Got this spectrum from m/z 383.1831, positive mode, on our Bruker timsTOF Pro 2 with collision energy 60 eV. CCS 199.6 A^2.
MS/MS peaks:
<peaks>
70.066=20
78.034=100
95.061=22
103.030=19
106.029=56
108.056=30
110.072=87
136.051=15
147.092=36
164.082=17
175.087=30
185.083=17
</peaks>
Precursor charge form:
[M+H]+
Neutral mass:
382.1753
What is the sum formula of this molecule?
C19H22N6O3
What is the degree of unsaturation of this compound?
12
Write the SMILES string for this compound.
O=C(c1cccc(C(=O)NC2CCN(c3cnn(C)c3)C2=O)n1)N1CCCC1
Annotated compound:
N-[1-(1-methyl-1H-pyrazol-4-yl)-2-oxopyrrolidin-3-yl]-6-(pyrrolidine-1-carbonyl)pyridine-2-carboxamide
